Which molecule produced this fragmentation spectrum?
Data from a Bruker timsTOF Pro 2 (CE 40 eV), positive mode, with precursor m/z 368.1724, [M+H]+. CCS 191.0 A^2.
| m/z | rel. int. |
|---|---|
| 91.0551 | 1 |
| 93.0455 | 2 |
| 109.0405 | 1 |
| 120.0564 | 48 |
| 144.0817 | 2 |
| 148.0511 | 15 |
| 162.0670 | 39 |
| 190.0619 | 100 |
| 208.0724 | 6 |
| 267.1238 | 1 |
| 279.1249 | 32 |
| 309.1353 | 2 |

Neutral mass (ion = [M+H]+): 368.1724 - 1.0073 = 367.1651 Da.
Elemental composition C19H21N5O3 (+1.9 ppm, RDBE 12), picked from 57 formulas within 10 ppm.
Consistent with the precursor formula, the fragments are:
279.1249 C16H15N4O+, loss of C3H7NO2
190.0619 C9H8N3O2+, loss of C10H14N2O
162.0670 C8H8N3O+, loss of C11H14N2O2
148.0511 C7H6N3O+, loss of C12H16N2O2
120.0564 C6H6N3+, loss of C13H16N2O3
Fragment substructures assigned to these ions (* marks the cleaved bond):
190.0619 *C(=O)c1nc(-c2cnn(C)c2)oc1C
162.0670 *c1nc(-c2cnn(C)c2)oc1C
Final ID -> Cc1cccc(N(CCC(N)=O)C(=O)c2nc(-c3cnn(C)c3)oc2C)c1 | C19H21N5O3
